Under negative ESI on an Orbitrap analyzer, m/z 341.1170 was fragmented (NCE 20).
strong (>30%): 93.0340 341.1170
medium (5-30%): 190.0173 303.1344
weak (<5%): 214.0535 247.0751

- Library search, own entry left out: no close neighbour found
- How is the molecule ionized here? [M-H]-
- Candidate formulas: C15H22N2O5S (-1.9 ppm), C11H16ClFN10 (+3.2 ppm), C15H28ClFOS2 (-3.3 ppm); 36 CHNOPSFCl formulas within 5 ppm
- Formula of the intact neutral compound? C15H22N2O5S
- What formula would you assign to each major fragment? 247.0751 C9H15N2O4S-; 190.0173 C6H8NO4S-; 93.0340 C6H5O-
- Elucidated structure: S(=O)(=O)(N(C)CCOc1ccccc1)N1CCC(C(=O)O)CC1
